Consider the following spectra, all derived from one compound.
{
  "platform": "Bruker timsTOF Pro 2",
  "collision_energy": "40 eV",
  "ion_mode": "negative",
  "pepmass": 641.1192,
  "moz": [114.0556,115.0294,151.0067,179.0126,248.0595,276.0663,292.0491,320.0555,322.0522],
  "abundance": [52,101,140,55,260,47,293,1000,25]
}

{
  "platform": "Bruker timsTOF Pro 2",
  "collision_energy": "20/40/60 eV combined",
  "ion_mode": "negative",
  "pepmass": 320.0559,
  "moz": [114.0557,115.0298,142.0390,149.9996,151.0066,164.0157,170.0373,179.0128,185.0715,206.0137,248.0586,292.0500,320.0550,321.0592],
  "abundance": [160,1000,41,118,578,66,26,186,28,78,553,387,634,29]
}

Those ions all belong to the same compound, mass 321.0632 from 641.1192 as [2M-H]-; 321.0632 from 320.0559 as [M-H]-.
Formula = C13H12ClN5O3
Fragments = from the [M-H]- precursor, 248.0586 C13H6N5O-; 179.0128 C7H4ClN4-; 114.0557 C5H8NO2-
Smiles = O=C(O)C1CCN(C(=O)c2ccc(-n3cnnn3)cc2Cl)C1
